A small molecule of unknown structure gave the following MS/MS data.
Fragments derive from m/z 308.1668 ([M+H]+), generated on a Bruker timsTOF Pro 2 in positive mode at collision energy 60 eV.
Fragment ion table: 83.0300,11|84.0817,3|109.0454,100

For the [M+H]+ case the neutral comes to 308.1668 - 1.0073 = 307.1595 Da.
Taking C17H22FNO3 from the 20 candidates at 10 ppm (+3.7 ppm error, RDBE 7).
Working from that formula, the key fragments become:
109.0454 C7H6F+, loss of C10H17NO3; fluorobenzyl
84.0817 C5H10N+, loss of C12H13FO3; tetrahydropyridinium (piperidine type)
Fragment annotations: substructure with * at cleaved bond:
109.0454 *Cc1ccccc1F
84.0817 *C1CCN(*)CC1
All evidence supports C17H22FNO3 with the connectivity CC(CCc1ccccc1F)C(=O)N1CCC(C(=O)O)CC1.
Stereo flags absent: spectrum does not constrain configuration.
